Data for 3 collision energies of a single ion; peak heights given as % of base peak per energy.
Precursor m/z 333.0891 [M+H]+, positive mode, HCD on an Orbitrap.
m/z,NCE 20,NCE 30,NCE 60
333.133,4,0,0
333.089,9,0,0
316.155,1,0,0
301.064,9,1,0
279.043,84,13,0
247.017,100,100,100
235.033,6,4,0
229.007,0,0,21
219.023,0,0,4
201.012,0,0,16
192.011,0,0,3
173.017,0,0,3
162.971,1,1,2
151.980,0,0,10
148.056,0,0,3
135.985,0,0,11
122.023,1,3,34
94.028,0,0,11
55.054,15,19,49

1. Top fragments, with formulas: 279.043 C12H11N2O4S+; 247.017 C11H7N2O3S+; 229.007 C11H5N2O2S+; 201.012 C10H5N2OS+; 135.985 C6H2NOS+; 122.023 C6H4NO2+; 94.028 C5H4NO+; 55.054 C4H7+
2. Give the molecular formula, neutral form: C16H16N2O4S
3. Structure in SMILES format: COC(=O)c1ccsc1NC(=O)c1ccnc(OCC2CC2)c1
